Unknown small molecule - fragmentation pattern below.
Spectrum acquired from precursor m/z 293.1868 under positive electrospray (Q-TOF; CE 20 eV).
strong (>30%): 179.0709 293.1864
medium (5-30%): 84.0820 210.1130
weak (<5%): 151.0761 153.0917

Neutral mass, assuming [M+H]+: 293.1868 - 1.0073 = 292.1795 Da.
Taking C16H24N2O3 from the 14 candidates at 10 ppm (+2.8 ppm error, RDBE 6).
The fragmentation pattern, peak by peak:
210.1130 C11H16NO3+, loss of C5H9N
179.0709 C10H11O3+, loss of C6H14N2
84.0820 C5H10N+, loss of C11H15NO3; tetrahydropyridinium (piperidine type)
Pretty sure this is 3,5-dimethoxy-N,4-dimethyl-N-(piperidin-4-yl)benzamide, C16H24N2O3, SMILES Cc1c(OC)cc(C(=O)N(C)C2CCNCC2)cc1OC.
